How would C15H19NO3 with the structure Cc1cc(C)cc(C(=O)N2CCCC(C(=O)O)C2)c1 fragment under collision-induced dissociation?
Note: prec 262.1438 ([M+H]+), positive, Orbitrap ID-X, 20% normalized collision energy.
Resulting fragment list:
major: m/z 133.0645 [C9H9O+]
moderate: m/z 262.1434 [C15H20NO3+]	244.1329 [C15H18NO2+]	112.0753 [C6H10NO+]
minor: m/z 84.0805 [C5H10N+]
